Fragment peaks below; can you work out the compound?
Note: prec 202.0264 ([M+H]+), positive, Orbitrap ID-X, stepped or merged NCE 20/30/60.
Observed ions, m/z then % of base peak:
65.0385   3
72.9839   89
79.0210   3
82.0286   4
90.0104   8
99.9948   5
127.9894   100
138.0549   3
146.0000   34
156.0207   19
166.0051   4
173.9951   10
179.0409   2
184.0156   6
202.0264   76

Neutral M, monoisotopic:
201.0193
Formula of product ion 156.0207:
C7H7ClNO+
What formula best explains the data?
C8H8ClNO3
How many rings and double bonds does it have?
5
Annotated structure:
CCOc1ccc(Cl)c(C(=O)O)n1
Which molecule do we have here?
3-chloro-6-ethoxypyridine-2-carboxylic acid
